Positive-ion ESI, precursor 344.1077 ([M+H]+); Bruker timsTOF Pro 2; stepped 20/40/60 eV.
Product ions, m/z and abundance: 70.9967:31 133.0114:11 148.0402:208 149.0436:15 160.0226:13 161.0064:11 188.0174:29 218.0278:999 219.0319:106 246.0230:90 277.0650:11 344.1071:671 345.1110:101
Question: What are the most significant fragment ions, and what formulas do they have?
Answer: 246.0230 C12H8NO3S+, 218.0278 C11H8NO2S+
Question: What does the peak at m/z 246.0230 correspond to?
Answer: C12H8NO3S+
Question: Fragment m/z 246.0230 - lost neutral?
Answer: C5H10N2
Question: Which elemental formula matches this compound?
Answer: C17H17N3O3S
Question: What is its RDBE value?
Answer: 11
Question: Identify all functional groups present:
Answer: amide; nitrile; benzene ring; thiazole
Question: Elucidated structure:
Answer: CC(CC#N)N(C)C(=O)Cc1csc(-c2ccc3c(c2)OCO3)n1
